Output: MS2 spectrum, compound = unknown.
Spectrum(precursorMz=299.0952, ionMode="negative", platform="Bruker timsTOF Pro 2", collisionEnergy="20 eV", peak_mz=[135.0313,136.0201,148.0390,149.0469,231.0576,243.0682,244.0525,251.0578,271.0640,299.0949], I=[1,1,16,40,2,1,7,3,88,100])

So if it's [M-H]-, the molecule itself is 299.0952 + 1.0073 = 300.1025 Da.
How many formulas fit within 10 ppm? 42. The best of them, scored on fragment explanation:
C15H13FN4O2 +0.7 ppm, 100%
C8H13FN10S -1.5 ppm, 100%
C10H16F4N4S -2.3 ppm, 99%
C8H10F2N10O +5.9 ppm, 100%
C13H12F4N4 +8.9 ppm, 99%
Both C15H13FN4O2 and C8H13FN10S account for the product ions equally. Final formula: C15H13FN4O2 (+0.7 ppm, RDBE 11).
Top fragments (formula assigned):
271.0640 C13H8FN4O2-, loss of ethylene (C2H4)
149.0469 C6H5N4O-, loss of C9H7FO
Which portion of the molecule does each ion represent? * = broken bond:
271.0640 *Oc1ccc(F)cc1C(*)Nc1ncnc2onc(C)c12
149.0469 *Nc1ncnc2onc(C)c12
So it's o1nc(C)c2c(NC3CCOc4ccc(F)cc43)ncnc12, which fits C15H13FN4O2.
